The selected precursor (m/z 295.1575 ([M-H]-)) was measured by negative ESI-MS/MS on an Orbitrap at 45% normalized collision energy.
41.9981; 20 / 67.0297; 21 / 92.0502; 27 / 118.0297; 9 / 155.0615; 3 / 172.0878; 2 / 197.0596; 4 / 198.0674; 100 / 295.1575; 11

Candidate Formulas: C15H25N2O2P (-2.0 ppm), C13H28O5S (-3.3 ppm), C17H20N4O (+3.6 ppm), C11H22F2N4O3 (-4.1 ppm), C13H25FO6 (+4.3 ppm); 9 CHNOPSFCl formulas within 5 ppm
Formula: C17H20N4O
Fragments: 198.0674 C11H8N3O-; 92.0502 C6H6N-; 67.0297 C3H3N2-
Diagnostic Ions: 41.9981 = cyanate
Smiles: O=C(Nc1cccc(Cn2ccnc2)c1)N1C2CCC1CC2
